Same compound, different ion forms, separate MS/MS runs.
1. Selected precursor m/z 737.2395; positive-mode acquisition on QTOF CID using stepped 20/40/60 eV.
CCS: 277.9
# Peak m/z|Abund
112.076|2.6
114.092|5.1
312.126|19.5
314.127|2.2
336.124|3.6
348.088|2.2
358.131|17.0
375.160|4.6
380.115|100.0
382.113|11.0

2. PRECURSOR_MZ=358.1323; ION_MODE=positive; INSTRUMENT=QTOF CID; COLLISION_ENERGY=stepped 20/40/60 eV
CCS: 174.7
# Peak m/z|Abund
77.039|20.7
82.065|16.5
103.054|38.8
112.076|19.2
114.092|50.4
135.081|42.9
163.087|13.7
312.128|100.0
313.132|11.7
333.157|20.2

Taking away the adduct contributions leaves 357.1251 from 737.2395 as [2M+Na]+; 357.1250 from 358.1323 as [M+H]+.
Question: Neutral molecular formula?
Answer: C16H23NO6S
Question: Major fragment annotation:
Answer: from the [M+H]+ precursor, 312.128 C15H22NO4S+, 135.081 C9H11O+, 114.092 C6H12NO+, 103.054 C8H7+, 77.039 C6H5+
Question: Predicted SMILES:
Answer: O=S(=O)(c1ccc(CCOC)cc1)N1CCCC1(COC)C(=O)O
